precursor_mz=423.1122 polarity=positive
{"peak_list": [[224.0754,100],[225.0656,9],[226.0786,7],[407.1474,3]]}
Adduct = [M+K]+
Neutral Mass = 384.1508
Formula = C21H24N2O3S
Precursor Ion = C21H24KN2O3S+
Rdbe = 11
Smiles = c1ccccc1S(=O)(=O)N1CCCCC1C(=O)N1c2ccccc2CC1C
Instrument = Bruker timsTOF Pro 2
Collision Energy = 40 eV
Ccs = 195.4
